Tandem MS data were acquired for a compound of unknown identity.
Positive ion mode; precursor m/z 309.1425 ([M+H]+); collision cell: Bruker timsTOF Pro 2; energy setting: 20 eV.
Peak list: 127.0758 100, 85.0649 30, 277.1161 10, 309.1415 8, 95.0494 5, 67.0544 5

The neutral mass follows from [M+H]+ as 309.1425 - 1.0073 = 308.1352 Da.
33 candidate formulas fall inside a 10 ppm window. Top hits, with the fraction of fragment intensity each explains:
C14H23F2O3P -0.2 ppm, 100%
C13H19F3N2O3 +1.4 ppm, 100%
C11H16N8O3 +2.2 ppm, 100%
C15H20N2O5 -6.5 ppm, 100%
C10H20N4O7 +6.6 ppm, 100%
Coverage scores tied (C13H19F3N2O3, C11H16N8O3); formula set to C13H19F3N2O3 (+1.4 ppm, RDBE 4).
Main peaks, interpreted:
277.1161 C12H16F3N2O2+, loss of methanol (CH4O)
127.0758 C7H11O2+, loss of C6H9F3N2O
95.0494 C6H7O+, loss of C7H13F3N2O2
85.0649 C5H9O+, loss of C8H11F3N2O2
67.0544 C5H7+, loss of C8H13F3N2O3
Confirmed: COCCC1(C(=O)N2CC(C(N)=O)C(C(F)(F)F)C2)CC1 (C13H19F3N2O3).
